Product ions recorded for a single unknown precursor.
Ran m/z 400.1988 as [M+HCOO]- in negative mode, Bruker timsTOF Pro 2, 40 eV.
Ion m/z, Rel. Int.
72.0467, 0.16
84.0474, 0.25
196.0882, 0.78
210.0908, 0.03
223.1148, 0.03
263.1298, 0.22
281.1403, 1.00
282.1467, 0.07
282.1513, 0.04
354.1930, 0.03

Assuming [M+HCOO]-, subtracting the adduct gives 400.1988 - 44.9982 = 355.2006 Da for the neutral.
Entry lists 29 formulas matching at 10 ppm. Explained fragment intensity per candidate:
C19H25N5O2 -0.6 ppm, 100%
C10H27FN9O2P -1.0 ppm, 96%
C13H27F2N5O4 -7.1 ppm, 70%
The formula C19H25N5O2 best accounts for the observed fragments, at -0.6 ppm and RDBE 10.
Product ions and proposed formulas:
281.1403 C16H17N4O-, loss of C4H9NO3
263.1298 C16H15N4-, loss of C4H11NO4
196.0882 C12H10N3-, loss of C8H16N2O4
84.0474 C4H6NO-, loss of C16H20N4O3
72.0467 C3H6NO-, loss of C17H20N4O3
ID: CNC(=O)CC1(O)CCCN(c2nc(-c3ccncc3)nc(C)c2C)C1  FORMULA: C19H25N5O2
